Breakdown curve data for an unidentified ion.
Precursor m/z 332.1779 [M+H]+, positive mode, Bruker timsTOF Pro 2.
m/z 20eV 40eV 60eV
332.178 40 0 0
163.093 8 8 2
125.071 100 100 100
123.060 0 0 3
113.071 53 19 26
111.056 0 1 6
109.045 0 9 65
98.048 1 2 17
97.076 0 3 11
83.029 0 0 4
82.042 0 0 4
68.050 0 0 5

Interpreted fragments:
125.071 C6H9N2O+, 113.071 C5H9N2O+, 109.045 C7H6F+, 98.048 C4H6N2O+, 97.076 C5H9N2+
Neutral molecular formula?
C18H22FN3O2
Best-matching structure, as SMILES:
COc1nn(C)cc1CNC(=O)C1(c2cccc(F)c2)CCCC1
